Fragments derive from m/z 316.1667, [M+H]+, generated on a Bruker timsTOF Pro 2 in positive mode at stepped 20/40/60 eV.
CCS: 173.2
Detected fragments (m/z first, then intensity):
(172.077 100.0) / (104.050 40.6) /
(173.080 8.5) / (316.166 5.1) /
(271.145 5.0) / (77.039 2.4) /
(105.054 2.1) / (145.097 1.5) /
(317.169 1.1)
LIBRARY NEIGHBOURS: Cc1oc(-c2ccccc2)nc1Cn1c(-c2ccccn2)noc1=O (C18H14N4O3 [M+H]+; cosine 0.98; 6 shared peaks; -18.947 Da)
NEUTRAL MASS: 315.1583
CANDIDATE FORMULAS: C17H21N3O3 (+3.6 ppm), C15H23F2N3S (+4.3 ppm), C12H27F2N3S2 (-6.4 ppm), C10H26FN5OS2 (+10.0 ppm); 33 CHNOPSFCl formulas within 10 ppm
FORMULA: C17H21N3O3
NEUTRAL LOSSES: CH3NO (formamide (or NH3 + CO)) to 271.145
GROUPS: amide; tertiary amine; benzene ring; morpholine
SMILES: Cc1oc(-c2ccccc2)nc1CN1CCOC(C)C1C(N)=O
